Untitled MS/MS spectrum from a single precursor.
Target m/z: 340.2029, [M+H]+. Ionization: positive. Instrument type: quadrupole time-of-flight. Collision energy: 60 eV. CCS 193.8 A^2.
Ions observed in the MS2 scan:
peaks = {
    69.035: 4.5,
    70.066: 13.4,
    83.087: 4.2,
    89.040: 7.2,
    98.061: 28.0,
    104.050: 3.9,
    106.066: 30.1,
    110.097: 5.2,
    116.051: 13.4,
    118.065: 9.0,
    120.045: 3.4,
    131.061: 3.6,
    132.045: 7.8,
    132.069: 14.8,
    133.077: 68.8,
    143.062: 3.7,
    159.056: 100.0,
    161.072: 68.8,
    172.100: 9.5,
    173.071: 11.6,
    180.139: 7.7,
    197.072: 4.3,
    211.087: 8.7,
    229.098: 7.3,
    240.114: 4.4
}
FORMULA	C20H25N3O2
SMILES	O=C(Nc1ccc(-c2cnco2)cc1)C1CCN(C2CCCCC2)C1
NAME	1-cyclohexyl-N-[4-(1,3-oxazol-5-yl)phenyl]pyrrolidine-3-carboxamide
